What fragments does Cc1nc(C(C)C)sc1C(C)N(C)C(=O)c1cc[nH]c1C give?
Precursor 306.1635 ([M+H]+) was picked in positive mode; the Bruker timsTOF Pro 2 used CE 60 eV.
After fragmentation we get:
peakList <- data.frame(mz = c(73.0106, 80.0496, 100.0216, 108.0447, 126.0377, 127.0455, 128.0432, 142.0690),
  intensity = c(2, 9, 5, 100, 41, 46, 7, 14))
Collision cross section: 175.9
